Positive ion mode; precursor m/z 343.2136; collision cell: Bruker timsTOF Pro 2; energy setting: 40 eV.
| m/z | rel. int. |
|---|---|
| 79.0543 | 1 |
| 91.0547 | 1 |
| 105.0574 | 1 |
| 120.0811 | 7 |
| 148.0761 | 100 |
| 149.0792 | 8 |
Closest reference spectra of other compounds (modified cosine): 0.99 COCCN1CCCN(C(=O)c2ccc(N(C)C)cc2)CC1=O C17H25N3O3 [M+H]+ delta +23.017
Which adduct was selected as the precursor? [M+H]+
Predicted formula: C19H26N4O2
functional_groups: amide, tertiary amine, aniline nitrogen, benzene ring
Structure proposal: Cc1cc(CN2CCCN(C(=O)c3ccc(N(C)C)cc3)CC2)no1
